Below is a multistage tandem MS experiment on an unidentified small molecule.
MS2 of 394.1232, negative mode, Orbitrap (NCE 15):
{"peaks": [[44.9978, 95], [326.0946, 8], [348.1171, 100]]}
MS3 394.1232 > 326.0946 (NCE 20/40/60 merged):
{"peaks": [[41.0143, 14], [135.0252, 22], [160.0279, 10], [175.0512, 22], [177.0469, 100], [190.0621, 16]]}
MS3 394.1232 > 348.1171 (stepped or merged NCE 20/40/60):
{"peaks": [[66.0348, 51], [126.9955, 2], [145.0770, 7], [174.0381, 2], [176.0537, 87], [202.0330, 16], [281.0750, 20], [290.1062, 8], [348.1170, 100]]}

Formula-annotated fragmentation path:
C21H20N3O3S- -(CH2O2)-> C20H18N3OS-
Q: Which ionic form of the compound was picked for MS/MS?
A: [M+HCOO]-
Q: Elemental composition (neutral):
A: C20H19N3OS
Q: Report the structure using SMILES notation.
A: Cn1ccc2cc(NC(=O)CC(c3ccsc3)n3cccc3)ccc21
